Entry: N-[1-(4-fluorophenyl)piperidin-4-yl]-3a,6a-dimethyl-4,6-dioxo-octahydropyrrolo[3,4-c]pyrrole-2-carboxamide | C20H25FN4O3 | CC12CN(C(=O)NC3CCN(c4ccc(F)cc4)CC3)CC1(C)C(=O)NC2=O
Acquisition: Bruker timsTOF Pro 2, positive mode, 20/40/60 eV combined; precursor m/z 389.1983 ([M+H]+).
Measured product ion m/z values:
389.2008 100 C20H26FN4O3+
178.1037 48 C11H13FN+
221.1094 33 C12H14FN2O+
124.0567 15 C7H7FN+
195.0776 9 C9H11N2O3+
150.0724 7 C9H9FN+
278.1512 5 C14H20N3O3+
122.0410 5 C7H5FN+
176.0879 4 C11H11FN+
124.0763 3
169.0981 2
